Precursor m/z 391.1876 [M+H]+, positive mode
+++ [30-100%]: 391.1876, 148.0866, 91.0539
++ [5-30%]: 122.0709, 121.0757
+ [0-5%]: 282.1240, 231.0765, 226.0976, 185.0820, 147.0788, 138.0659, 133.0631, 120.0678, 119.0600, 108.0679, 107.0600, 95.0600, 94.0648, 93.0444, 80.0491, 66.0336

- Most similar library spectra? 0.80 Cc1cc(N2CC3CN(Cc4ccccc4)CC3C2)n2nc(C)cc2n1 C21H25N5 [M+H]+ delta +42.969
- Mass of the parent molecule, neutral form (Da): 390.1804
- Possible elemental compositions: C21H22N6O2 (-0.3 ppm), C21H30N2OS2 (+0.9 ppm), C11H28F2N8OS2 (+2.0 ppm); 57 CHNOPSFCl formulas within 5 ppm
- Neutral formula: C21H22N6O2
- MS2 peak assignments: 148.0866 C8H10N3+; 122.0709 C6H8N3+; 121.0757 C7H9N2+; 93.0444 C5H5N2+; 91.0539 C7H7+
- Structure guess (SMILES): C(c1ccccc1)n1nc(C(=O)N(C)C2CN(c3ccc(C)nn3)C2)ccc1=O
- Instrument: Orbitrap ID-X
- Collision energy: NCE 20/45/60 merged
